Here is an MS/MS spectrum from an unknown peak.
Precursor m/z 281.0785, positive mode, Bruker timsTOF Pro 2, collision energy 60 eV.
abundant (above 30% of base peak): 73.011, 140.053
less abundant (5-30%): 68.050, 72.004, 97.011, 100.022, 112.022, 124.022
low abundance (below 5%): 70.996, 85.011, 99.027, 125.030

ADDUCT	[M+H]+
PRECURSOR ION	C13H17N2OS2+
FORMULA	C13H16N2OS2
SMILES	Cc1csc(C(C)(C)NC(=O)Cc2cccs2)n1
